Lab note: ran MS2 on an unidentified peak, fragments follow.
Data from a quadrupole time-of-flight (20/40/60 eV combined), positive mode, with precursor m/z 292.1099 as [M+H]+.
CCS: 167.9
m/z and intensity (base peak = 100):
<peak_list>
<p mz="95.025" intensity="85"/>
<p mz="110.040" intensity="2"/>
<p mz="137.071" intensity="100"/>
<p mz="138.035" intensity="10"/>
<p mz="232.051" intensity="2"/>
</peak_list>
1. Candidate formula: C14H14FN3O3
2. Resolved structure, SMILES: CC(C)n1ccc(C(=O)Nc2cc(C(=O)O)ccc2F)n1
